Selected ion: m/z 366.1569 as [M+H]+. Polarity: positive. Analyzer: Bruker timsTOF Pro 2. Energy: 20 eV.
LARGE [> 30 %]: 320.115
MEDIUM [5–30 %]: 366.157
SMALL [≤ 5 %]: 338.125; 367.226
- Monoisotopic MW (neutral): 365.1488
- Which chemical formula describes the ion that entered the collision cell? C19H20N5O3+
- Exercise: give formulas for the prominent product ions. 320.115 C17H14N5O2+
- m/z 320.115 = C17H14N5O2+
- Detected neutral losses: C2H6O (ethanol) to 320.115
- Formula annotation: C19H19N5O3
- What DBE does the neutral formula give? 13
- Which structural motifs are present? ester, amide, pyridine, pyrrolidine, pyrazole, pyrimidine
- Putative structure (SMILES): CCOC(=O)c1cnn2c(C(=O)N3CCCC3c3ccncc3)ccnc12
